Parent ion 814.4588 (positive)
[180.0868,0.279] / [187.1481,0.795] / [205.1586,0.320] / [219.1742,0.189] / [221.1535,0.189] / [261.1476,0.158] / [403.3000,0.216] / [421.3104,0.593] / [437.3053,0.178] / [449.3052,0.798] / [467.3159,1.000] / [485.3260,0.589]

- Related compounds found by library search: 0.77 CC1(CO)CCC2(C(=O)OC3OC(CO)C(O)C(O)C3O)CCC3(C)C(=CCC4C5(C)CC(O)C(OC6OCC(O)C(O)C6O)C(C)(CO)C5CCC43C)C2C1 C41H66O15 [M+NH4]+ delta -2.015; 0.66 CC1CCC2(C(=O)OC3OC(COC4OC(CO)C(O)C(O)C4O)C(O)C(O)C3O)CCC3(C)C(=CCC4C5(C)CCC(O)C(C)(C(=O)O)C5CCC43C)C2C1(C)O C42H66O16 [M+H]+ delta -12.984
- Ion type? [M+NH4]+
- Provide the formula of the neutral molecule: C41H64O15
- Deduce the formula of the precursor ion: C41H68NO15+
- Compound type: Lipids and lipid-like molecules > Prenol lipids > Terpene glycosides
- Which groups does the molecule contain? ester, aldehyde, alcohol, glycoside
- Suggested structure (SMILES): CC1(C=O)CCC2(C(=O)OC3OC(CO)C(O)C(O)C3O)CCC3(C)C(=CCC4C5(C)CC(O)C(OC6OCC(O)C(O)C6O)C(C)(CO)C5CCC43C)C2C1
- Instrument: Orbitrap ID-X
- Energy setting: 20% (normalized)
